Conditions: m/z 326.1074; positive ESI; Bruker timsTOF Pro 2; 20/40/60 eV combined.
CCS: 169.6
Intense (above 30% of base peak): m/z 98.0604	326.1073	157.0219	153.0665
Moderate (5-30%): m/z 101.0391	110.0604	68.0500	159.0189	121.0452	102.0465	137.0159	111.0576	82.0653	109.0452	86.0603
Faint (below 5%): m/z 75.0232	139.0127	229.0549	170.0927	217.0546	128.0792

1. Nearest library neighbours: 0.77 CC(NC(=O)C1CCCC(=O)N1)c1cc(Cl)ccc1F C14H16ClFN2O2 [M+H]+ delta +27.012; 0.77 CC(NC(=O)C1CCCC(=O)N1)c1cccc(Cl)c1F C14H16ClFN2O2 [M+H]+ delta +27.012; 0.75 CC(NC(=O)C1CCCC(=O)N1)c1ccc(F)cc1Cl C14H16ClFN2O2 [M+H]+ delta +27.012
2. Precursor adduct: [M+H]+
3. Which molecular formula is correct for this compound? C15H17ClFN3O2
4. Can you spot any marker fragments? 109.0452 = fluorobenzyl
5. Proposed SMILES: Cc1noc(C)c1CNC(=O)NC(C)c1ccc(F)c(Cl)c1
